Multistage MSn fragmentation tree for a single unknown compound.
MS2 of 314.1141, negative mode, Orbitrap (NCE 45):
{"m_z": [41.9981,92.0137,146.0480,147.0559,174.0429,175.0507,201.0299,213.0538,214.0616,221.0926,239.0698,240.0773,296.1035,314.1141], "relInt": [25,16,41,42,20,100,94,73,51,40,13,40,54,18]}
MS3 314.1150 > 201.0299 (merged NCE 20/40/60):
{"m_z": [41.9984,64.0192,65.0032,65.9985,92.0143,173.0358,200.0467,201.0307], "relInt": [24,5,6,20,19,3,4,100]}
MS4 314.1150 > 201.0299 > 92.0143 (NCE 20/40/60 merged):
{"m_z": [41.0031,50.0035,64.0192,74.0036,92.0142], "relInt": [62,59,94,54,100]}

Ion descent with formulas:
C16H16N3O4- -(C6H11NO)-> C10H5N2O3- -(C5H3NO2)-> C5H2NO-
{"adduct": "[M-H]-", "formula": "C16H17N3O4", "smiles": "Cc1nc(-c2ccco2)[nH]c(=O)c1C(=O)N1CCC2CC2(O)C1"}
